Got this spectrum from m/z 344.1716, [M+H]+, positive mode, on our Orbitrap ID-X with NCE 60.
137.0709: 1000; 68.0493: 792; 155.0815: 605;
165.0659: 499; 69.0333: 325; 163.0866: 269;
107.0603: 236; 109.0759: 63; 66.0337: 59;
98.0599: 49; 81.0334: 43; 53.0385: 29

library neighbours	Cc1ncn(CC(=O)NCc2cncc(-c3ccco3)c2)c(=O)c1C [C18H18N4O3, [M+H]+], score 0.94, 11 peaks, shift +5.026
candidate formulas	C17H21N5O3 (-0.3 ppm), C9H23ClFN9O2 (-1.2 ppm), C11H22N9O2P (+2.7 ppm), C14H22FN5O4 (-3.7 ppm), C17H24ClF2N3 (+4.8 ppm); 20 CHNOPSFCl formulas within 5 ppm
formula	C17H21N5O3
precursor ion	C17H22N5O3+
smiles	Cc1ncn(CC(=O)NCCn2nc(C3CC3)ccc2=O)c(=O)c1C
